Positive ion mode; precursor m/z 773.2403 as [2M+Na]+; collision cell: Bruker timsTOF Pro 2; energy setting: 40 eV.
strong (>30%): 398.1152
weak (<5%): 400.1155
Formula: C18H21N3O4S
